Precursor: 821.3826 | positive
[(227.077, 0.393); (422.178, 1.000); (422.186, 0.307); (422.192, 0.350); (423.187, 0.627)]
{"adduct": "[2M+Na]+", "formula": "C22H26FN3O3", "instrument": "Bruker timsTOF Pro 2", "collision_energy": "60 eV", "ccs": "277.2"}
